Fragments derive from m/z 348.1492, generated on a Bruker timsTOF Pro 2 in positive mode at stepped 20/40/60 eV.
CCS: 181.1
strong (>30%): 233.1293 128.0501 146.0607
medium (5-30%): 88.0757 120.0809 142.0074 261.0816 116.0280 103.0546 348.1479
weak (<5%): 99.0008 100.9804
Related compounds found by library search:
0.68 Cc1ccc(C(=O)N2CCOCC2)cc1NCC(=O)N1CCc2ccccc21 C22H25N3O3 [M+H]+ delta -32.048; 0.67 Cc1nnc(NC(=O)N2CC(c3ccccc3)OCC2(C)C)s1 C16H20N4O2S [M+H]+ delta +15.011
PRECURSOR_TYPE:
[M+H]+
Exact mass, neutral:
347.1416
Formulas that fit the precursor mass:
C16H18F5N3 (-0.5 ppm), C16H21N5O2S (+0.9 ppm), C11H27FN3O4PS (-7.1 ppm); 62 CHNOPSFCl formulas within 10 ppm
Based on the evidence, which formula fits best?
C16H21N5O2S
Neutral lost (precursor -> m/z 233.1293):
C3H5N3S
Structure, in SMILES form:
Cc1nnc(NC(=O)NCC(c2ccccc2)N2CCOCC2)s1
